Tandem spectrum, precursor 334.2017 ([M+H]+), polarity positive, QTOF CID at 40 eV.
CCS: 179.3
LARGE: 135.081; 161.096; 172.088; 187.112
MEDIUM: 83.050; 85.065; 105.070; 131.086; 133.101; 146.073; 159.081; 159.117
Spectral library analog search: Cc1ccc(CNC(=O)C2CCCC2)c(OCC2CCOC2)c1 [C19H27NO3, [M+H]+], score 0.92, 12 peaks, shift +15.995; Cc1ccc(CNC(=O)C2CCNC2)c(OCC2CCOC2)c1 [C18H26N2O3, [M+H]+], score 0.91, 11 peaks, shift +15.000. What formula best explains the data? C19H27NO4. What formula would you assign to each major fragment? 187.112 C13H15O+, 172.088 C12H12O+, 161.096 C11H13O+, 159.081 C11H11O+, 135.081 C9H11O+, 133.101 C10H13+, 105.070 C8H9+, 83.050 C5H7O+. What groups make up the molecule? amide; benzene ring. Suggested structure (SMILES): Cc1ccc(CNC(=O)C2CCOCC2)c(OCC2CCOC2)c1.
